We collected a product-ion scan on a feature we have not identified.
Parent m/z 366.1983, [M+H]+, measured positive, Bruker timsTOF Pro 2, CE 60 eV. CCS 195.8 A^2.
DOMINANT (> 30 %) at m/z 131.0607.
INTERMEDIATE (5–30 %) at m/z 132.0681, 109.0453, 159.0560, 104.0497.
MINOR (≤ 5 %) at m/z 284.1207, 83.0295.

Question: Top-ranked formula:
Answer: C22H24FN3O
Question: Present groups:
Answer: amide; benzene ring; pyridine; aryl fluoride
Question: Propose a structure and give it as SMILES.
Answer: O=C(Cc1c[nH]c2ncccc12)N(Cc1ccccc1F)C1CCCCC1
